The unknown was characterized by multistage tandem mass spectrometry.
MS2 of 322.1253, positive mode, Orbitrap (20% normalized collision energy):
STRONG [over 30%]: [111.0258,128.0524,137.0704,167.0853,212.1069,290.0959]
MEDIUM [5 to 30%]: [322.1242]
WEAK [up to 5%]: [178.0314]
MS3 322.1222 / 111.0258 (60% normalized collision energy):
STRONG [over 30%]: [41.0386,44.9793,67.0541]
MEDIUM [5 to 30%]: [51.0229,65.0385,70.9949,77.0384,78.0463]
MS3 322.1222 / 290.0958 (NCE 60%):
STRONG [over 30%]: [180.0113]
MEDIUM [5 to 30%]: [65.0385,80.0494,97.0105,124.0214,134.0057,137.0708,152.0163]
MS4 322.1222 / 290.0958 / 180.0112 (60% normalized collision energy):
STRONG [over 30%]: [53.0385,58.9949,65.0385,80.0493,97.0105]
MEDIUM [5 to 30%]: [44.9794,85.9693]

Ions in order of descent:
C20H20NOS+, minus C14H13NO gives C6H7S+
Adduct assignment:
[M+H]+
What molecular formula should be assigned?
C20H19NOS
Please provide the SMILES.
O=C(Cc1ccc(-c2ccccc2)cc1)NCCc1cccs1
